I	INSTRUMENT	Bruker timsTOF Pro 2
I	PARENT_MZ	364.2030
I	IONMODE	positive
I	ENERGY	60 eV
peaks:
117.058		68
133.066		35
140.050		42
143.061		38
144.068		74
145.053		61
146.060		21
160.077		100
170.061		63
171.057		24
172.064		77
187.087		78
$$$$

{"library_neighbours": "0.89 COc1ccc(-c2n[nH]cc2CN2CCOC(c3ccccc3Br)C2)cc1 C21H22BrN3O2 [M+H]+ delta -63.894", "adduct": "[M+H]+", "neutral_mass": "363.1947", "formula": "C22H25N3O2", "precursor_ion": "C22H26N3O2+", "fragments": "187.087 C11H11N2O+, 172.064 C10H8N2O+, 160.077 C10H10NO+", "smiles": "COc1ccc(-c2n[nH]cc2CNCC2CCOC2c2ccccc2)cc1"}
